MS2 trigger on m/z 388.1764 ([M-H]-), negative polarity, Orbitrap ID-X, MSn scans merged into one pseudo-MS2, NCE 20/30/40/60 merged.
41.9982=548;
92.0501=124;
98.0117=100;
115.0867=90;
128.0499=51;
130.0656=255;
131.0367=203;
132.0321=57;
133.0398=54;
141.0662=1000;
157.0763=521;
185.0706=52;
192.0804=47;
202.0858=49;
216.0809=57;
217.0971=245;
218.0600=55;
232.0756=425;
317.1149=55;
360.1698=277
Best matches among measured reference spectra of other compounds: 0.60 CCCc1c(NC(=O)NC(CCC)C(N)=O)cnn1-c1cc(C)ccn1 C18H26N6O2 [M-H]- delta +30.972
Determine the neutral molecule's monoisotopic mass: 389.1852
Formula: C22H23N5O2
Compute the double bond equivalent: 14
Predicted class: Benzo-1,2,3-triazines
Enter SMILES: CC(C)C(C(=O)NCCc1c[nH]c2ccccc12)n1nnc2ccccc2c1=O
Name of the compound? EiM07-17983
